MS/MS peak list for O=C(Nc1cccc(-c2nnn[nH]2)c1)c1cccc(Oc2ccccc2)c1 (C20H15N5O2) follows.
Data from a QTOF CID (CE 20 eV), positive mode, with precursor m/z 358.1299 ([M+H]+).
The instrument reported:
160.051   14; 171.081   11; 197.060   78; 313.099   5; 315.112   4; 330.124   100; 358.130   18
CCS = 195.1
